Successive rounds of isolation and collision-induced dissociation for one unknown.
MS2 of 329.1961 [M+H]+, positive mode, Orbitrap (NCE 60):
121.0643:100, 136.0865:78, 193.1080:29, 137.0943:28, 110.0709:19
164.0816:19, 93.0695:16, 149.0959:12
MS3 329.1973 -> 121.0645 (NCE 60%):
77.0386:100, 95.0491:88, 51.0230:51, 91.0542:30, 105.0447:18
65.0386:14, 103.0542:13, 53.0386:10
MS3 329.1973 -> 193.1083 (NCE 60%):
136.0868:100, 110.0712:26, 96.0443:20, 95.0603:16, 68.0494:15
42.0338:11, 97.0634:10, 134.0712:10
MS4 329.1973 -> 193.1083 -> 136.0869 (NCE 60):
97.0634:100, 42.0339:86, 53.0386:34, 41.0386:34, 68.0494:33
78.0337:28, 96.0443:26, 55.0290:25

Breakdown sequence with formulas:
C18H25N4O2+ -(C10H16N4O)-> C8H9O+
C18H25N4O2+ -(C9H12O)-> C9H13N4O+ -(C2H3NO)-> C7H10N3+
Which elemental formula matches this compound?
C18H24N4O2
Structure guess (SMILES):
CCOc1ccccc1CCNC(=O)C1CCc2nc(C)nn2C1
